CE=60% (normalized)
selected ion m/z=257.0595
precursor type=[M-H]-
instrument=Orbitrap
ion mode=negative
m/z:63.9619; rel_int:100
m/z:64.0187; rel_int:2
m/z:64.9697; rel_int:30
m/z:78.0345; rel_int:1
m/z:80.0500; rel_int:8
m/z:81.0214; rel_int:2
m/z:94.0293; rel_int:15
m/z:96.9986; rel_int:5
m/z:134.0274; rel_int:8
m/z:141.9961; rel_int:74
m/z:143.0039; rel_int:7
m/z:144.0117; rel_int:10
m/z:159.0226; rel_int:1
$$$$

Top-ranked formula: C10H14N2O4S
What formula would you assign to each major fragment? 144.0117 C5H6NO2S-, 143.0039 C5H5NO2S-, 141.9961 C5H4NO2S-, 134.0274 C4H8NO2S-, 94.0293 C5H4NO-, 80.0500 C5H6N-, 64.9697 HO2S-, 63.9619 O2S-
Enter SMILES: Cn1cc(S(=O)(=O)N2CCCC2)cc1C(=O)O
